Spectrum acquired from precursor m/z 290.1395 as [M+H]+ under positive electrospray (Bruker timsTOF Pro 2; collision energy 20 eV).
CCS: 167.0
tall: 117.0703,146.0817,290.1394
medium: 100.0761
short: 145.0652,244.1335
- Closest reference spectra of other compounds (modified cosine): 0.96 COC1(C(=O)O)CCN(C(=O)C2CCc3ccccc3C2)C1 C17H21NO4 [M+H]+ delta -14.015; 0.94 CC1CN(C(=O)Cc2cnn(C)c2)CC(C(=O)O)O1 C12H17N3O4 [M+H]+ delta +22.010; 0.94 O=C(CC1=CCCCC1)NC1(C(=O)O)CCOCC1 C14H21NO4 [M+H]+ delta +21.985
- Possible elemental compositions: C16H19NO4 (+2.8 ppm), C14H16FN5O (-5.8 ppm), C11H20ClN5O2 (+5.8 ppm); 23 CHNOPSFCl formulas within 10 ppm
- Determine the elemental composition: C16H19NO4
- Substructure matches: carboxylic acid, amide, methoxy, benzene ring, pyrrolidine
- Tentative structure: c12ccccc1CC(C(=O)N1CCC(OC)(C(=O)O)C1)C2
